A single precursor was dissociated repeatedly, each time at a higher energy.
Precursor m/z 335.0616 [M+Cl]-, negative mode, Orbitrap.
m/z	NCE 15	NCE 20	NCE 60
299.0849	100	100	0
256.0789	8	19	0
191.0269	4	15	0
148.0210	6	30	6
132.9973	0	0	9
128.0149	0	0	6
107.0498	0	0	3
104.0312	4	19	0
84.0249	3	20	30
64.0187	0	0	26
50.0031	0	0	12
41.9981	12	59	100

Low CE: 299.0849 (C13H13F2N2O4-) most intense. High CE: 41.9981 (CNO-) most intense.
Formula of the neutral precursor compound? C13H14F2N2O4. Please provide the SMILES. NC(=O)C(F)(F)C1(O)CN(C(=O)OCc2ccccc2)C1.
